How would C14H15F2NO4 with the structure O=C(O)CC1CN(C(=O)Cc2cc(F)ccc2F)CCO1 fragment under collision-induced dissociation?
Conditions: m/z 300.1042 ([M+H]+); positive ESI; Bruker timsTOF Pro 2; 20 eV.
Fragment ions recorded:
86.061:0.17 "C4H8NO+" | 100.076:0.02 "C5H10NO+" | 110.061:0.03 | 127.036:0.18 "C7H5F2+" | 128.071:1.00 "C6H10NO2+" | 146.082:0.20 "C6H12NO3+" | 240.084:0.36 "C12H12F2NO2+" | 282.094:0.06 "C14H14F2NO3+" | 300.104:0.21 "C14H16F2NO4+"
Collision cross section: 161.8
